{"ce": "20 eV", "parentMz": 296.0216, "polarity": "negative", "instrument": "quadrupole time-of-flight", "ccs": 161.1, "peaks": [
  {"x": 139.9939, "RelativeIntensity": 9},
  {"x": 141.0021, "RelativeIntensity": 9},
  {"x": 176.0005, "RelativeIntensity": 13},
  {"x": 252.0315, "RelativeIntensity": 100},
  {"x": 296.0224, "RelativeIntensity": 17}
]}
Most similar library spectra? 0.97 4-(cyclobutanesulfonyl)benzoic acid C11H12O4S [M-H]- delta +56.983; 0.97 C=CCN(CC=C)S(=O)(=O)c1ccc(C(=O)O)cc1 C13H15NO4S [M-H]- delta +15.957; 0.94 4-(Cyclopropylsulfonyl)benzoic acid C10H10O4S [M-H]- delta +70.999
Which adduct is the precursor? [M-H]-
What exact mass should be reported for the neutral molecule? 297.0283
State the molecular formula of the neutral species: C10H10F3NO4S
Number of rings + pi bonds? 5
What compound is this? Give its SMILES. CN(CC(F)(F)F)S(=O)(=O)c1ccc(C(=O)O)cc1
